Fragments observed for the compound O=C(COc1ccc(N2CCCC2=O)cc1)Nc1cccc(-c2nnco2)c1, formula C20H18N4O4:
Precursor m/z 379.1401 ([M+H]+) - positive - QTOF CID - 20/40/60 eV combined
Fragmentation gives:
strong (>30%): 122.0604 [C7H8NO+] 176.0711 [C10H10NO2+] 190.0867 [C11H12NO2+] 379.1411 [C20H19N4O4+]
medium (5-30%): 69.0336 [C4H5O+] 160.0761 [C10H10NO+] 162.0915 [C10H12NO+] 177.0783
CCS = 182.0
